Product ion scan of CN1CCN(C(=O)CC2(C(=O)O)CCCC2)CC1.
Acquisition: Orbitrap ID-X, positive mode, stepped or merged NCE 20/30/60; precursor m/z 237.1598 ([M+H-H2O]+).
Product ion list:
{"peaks": [[42.0337,2],[44.0493,4],[53.0383,2],[56.0492,3],[58.0649,21],[67.0539,4],[70.0284,4],[70.0648,3],[79.0539,14],[81.0696,50],[85.0757,3],[98.0833,2],[99.0914,7],[101.1070,86],[109.0646,3],[127.0863,21],[166.1227,9],[209.1650,43],[237.1600,100]]}
